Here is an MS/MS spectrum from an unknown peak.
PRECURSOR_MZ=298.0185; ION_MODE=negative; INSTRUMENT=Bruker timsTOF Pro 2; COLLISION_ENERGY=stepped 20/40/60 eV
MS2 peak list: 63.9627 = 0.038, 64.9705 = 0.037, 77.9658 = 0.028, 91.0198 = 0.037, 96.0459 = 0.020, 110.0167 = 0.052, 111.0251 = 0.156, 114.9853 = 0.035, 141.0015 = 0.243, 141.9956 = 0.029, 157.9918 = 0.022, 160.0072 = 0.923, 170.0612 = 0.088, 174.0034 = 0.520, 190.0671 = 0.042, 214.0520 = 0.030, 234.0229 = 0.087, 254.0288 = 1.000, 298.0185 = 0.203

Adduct [M-H]- -> M = 298.0185 + 1.0073 = 299.0258 Da
Accurate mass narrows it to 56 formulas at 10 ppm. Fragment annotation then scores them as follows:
C10H12F3NO2S2 -1.3 ppm, 100%
C15H9NO4S +1.8 ppm, 100%
C12H10FNO5S -2.0 ppm, 100%
C9H11F2NO6S -5.8 ppm, 100%
Coverage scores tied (C12H10FNO5S, C15H9NO4S); formula set to C12H10FNO5S (-2.0 ppm, RDBE 8).
Here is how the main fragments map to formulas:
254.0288 C11H9FNO3S-, loss of carbon dioxide (CO2)
174.0034 C6H5FNO2S-, loss of C6H4O3
160.0072 C5H6NO3S-, loss of C7H3FO2
141.0015 C6H5O2S-, loss of C6H4FNO3
111.0251 C6H4FO-, loss of C6H5NO4S
Explained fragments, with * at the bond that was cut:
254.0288 *c1ccc(F)c(S(=O)(=O)NCc2ccco2)c1
174.0034 *NS(=O)(=O)c1cc(*)ccc1F
160.0072 *S(=O)(=O)NCc1ccco1
Verdict: 4-fluoro-3-{[(furan-2-yl)methyl]sulfamoyl}benzoic acid, formula C12H10FNO5S, SMILES O=C(O)c1ccc(F)c(S(=O)(=O)NCc2ccco2)c1.
